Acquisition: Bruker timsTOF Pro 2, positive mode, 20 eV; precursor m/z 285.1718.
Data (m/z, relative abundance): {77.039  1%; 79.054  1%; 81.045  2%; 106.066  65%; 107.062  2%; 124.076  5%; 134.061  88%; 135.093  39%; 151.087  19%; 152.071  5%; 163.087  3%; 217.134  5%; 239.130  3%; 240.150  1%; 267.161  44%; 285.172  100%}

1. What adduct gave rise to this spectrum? [M+H]+
2. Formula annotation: C16H20N4O
3. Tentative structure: C1CCC(c2cn[nH]c2)N(C(=O)c2ncc(C)cc2C)C1
